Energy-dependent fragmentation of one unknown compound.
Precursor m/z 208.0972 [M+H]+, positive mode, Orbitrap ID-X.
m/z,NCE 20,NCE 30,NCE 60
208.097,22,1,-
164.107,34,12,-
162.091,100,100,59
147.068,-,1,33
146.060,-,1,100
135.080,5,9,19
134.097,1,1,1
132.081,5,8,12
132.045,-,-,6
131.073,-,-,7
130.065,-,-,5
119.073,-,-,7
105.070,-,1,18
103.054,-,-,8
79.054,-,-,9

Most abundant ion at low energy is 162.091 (C10H12NO+); at high energy it is 146.060 (C9H8NO+).
Fragments	164.107 C10H14NO+; 162.091 C10H12NO+; 147.068 C9H9NO+; 146.060 C9H8NO+; 135.080 C9H11O+; 132.081 C9H10N+; 105.070 C8H9+
Formula	C11H13NO3
Smiles	C1Cc2c(OC)cccc2C(C(=O)O)N1
